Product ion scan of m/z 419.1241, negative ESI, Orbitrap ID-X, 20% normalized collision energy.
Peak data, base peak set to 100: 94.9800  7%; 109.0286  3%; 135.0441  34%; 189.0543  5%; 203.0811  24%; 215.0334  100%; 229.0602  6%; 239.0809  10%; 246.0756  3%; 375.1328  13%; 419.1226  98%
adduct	[M-H]-
formula	C23H20N2O6
groups	carboxylic acid; amide; phenol; benzene ring; indole
smiles	Cc1c(CC(=O)NC(Cc2c[nH]c3ccccc23)C(=O)O)c(=O)oc2cc(O)ccc12
name	EiM07-20340
